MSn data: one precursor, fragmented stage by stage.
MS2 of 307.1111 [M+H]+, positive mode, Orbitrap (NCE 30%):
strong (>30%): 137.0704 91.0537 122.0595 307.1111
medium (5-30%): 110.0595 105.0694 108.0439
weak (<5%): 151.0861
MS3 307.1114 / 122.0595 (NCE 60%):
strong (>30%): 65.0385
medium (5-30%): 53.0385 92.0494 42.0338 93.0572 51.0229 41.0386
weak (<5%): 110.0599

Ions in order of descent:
C15H19N2O3S+, minus C8H11NO2S gives C7H8NO+
Formula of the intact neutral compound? C15H18N2O3S. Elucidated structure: COc1ncccc1CN(C)S(=O)(=O)Cc1ccccc1. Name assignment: N-[(2-METHOXYPYRIDIN-3-YL)METHYL]-N-METHYL-1-PHENYLMETHANESULFONAMIDE.
